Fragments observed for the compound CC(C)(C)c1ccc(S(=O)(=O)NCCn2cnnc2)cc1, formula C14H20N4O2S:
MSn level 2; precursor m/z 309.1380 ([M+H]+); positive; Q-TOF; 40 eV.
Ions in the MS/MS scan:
strong (>30%): 161.108 133.102 [C10H13+] 105.070
medium (5-30%): 240.105 [C12H18NO2S+] 197.064 [C10H13O2S+] 131.086 [C10H11+] 91.055
weak (<5%): 151.112 118.078 [C9H10+] 93.070 70.040 [C2H4N3+]
Collision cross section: 180.1
